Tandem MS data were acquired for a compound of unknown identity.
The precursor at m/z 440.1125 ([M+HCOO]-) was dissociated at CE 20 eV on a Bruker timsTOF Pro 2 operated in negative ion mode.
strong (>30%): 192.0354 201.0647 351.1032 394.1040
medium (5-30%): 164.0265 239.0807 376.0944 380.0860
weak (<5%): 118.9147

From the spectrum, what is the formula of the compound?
C20H18ClN5O2
Identify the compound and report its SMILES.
Cc1c(C(=O)N2Cc3ccccc3CC2C(N)=O)nnn1-c1cccc(Cl)c1
Compound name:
(3S)-2-[1-(3-chlorophenyl)-5-methyl-1H-1,2,3-triazole-4-carbonyl]-1,2,3,4-tetrahydroisoquinoline-3-carboxamide
